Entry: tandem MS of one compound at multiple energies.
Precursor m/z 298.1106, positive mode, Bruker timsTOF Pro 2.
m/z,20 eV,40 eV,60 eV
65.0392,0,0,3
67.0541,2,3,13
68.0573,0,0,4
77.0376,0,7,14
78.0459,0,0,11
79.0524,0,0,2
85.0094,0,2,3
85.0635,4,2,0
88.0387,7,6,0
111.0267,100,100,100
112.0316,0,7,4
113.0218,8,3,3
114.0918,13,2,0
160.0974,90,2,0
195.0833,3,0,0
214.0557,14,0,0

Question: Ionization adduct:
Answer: [M+H]+
Question: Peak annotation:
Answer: 214.0557 C9H12NO3S+, 160.0974 C7H14NO3+, 114.0918 C6H12NO+, 111.0267 C6H7S+, 67.0541 C5H7+
Question: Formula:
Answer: C14H19NO4S
Question: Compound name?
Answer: 2-[N-(oxan-4-yl)-2-(thiophen-2-yl)propanamido]acetic acid
Question: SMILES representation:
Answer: CC(C(=O)N(CC(=O)O)C1CCOCC1)c1cccs1
